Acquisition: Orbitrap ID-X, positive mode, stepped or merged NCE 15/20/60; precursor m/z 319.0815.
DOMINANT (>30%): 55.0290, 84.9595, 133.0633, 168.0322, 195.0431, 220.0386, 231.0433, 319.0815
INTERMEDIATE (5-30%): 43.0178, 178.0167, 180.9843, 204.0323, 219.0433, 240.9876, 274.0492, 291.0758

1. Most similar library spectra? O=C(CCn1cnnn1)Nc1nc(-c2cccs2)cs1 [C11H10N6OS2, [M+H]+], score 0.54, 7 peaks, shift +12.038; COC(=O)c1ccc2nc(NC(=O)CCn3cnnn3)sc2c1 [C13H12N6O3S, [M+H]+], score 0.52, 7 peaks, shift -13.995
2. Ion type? [M+H]+
3. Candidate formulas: C7H16F2N6O2S2 (-0.6 ppm), C12H11ClN8O (-0.7 ppm), C12H10F4N4O2 (+0.7 ppm), C8H20FN4O2PS2 (-2.2 ppm); 38 CHNOPSFCl formulas within 5 ppm
4. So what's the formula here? C12H11ClN8O
5. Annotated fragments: 231.0433 C11H8ClN4+; 220.0386 C9H7ClN5+; 219.0433 C10H8ClN4+; 195.0431 C8H8ClN4+; 43.0178 C2H3O+
6. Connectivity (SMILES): O=C(CCn1cnnn1)Nc1cc(Cl)ccc1-n1cncn1
